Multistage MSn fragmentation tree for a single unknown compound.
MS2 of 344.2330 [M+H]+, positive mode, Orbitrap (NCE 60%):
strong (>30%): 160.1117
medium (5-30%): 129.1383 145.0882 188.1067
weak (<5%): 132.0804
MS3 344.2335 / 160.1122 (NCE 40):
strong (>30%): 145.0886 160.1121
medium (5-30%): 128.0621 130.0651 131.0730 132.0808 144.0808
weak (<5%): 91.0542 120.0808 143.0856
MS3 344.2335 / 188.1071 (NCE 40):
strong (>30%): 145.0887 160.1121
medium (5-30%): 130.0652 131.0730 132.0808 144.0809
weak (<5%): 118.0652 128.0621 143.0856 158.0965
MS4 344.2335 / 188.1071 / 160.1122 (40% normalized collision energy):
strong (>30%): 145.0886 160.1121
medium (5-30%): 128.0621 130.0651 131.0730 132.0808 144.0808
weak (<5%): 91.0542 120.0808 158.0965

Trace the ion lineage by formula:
C20H30N3O2+, minus C9H16N2O2 gives C11H14N+
C20H30N3O2+, minus C8H16N2O gives C12H14NO+, minus CO gives C11H14N+
Q: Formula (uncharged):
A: C20H29N3O2
Q: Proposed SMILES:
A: CCCN1CCN(C(=O)CN2C(=O)C(C)(C)c3cc(C)ccc32)CC1
Q: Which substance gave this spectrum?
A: 3,3,5-TRIMETHYL-1-[2-OXO-2-(4-PROPYLPIPERAZIN-1-YL)ETHYL]-2,3-DIHYDRO-1H-INDOL-2-ONE
